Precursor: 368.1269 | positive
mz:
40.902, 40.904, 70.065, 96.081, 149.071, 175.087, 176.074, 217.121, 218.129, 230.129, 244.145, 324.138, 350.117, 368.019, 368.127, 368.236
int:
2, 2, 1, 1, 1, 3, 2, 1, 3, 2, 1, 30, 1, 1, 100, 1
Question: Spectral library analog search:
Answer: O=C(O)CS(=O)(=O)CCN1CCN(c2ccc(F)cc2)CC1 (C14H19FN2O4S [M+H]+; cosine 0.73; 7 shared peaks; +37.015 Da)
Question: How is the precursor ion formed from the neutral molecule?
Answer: [M+H]+
Question: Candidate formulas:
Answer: C19H26ClNS2 (+0.3 ppm), C14H23F2N3O2S2 (-1.0 ppm), C16H21N3O5S (-1.5 ppm), C24H17NO3 (-3.3 ppm); 50 CHNOPSFCl formulas within 5 ppm
Question: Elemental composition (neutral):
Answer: C16H21N3O5S
Question: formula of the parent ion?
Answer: C16H22N3O5S+
Question: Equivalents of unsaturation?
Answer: 8
Question: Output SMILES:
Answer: C1CN(c2nc3cc(C)ccc3o2)CCN1CCS(=O)(=O)CC(=O)O
Question: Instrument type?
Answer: Orbitrap ID-X
Question: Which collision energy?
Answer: NCE 20
